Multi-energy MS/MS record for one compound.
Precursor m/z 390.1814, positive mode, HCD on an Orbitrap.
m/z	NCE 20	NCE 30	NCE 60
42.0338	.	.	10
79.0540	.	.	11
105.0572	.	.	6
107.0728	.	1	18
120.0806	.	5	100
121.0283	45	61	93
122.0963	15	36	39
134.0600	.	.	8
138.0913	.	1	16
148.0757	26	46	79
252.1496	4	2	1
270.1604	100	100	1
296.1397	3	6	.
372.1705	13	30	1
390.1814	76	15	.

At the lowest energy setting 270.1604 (C16H20N3O+) is the base peak; at the highest, 120.0806 (C8H10N+) is.
{"adduct": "[M+H]+", "fragments": "372.1705 C23H22N3O2+, 270.1604 C16H20N3O+, 148.0757 C9H10NO+, 122.0963 C8H12N+, 121.0283 C7H5O2+, 120.0806 C8H10N+, 107.0728 C7H9N+, 79.0540 C6H7+", "formula": "C23H23N3O3", "smiles": "Cc1ccc(NC(=O)c2cccc(N(C)C)c2)cc1NC(=O)c1ccc(O)cc1"}
